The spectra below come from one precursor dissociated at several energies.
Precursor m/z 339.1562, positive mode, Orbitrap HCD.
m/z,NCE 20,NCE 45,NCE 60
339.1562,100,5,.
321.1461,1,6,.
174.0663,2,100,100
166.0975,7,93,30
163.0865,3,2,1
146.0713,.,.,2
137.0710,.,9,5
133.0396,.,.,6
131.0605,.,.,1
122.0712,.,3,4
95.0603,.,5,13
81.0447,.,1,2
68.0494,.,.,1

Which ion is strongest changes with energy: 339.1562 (C17H19N6O2+) at the low end, 174.0663 (C9H8N3O+) at the high end.
- Adduct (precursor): [M+H]+
- Note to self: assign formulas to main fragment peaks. 174.0663 C9H8N3O+; 166.0975 C8H12N3O+
- Which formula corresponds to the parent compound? C17H18N6O2
- Compound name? N-(2-methyl-1H-1,3-benzodiazol-5-yl)-6-(morpholin-4-yl)pyrimidine-4-carboxamide
- SMILES: c1nc(C(=O)Nc2ccc3nc(C)[nH]c3c2)cc(N2CCOCC2)n1
